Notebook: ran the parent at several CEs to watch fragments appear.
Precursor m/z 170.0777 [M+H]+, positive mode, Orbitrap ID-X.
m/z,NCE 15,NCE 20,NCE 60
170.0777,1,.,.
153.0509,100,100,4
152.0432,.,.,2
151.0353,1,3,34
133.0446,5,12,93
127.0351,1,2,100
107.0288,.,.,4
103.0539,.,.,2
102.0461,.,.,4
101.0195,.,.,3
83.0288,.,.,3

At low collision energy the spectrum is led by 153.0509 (C9H7F2+); at high energy, 127.0351 (C7H5F2+) takes over.
Label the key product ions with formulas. 153.0509 C9H7F2+, 133.0446 C9H6F+, 127.0351 C7H5F2+
Give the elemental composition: C9H9F2N
Deduced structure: NC1CC1c1ccc(F)c(F)c1
